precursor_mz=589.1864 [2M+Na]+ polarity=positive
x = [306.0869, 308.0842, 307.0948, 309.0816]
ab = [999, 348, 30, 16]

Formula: C14H18ClNO3
Instrument: Bruker timsTOF Pro 2
Collision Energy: 20/40 eV combined
Ccs: 230.2
